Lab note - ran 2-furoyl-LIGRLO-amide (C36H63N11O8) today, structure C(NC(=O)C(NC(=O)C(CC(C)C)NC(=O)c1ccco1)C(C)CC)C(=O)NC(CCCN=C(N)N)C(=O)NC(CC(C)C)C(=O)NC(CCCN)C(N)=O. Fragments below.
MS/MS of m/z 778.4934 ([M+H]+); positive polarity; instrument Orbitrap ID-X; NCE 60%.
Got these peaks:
big peaks, over 30% at m/z 180.1019 [C10H14NO2+]	86.0960 [C5H12N+]	70.0648 [C4H8N+]	95.0124 [C5H3O2+]	115.0862 [C5H11N2O+]	124.0388 [C6H6NO2+].
mid-size peaks, 5 to 30% at m/z 112.0865 [C5H10N3+]	208.0974 [C11H14NO3+]	69.0695 [C5H9+]	112.0391 [C5H6NO2+].
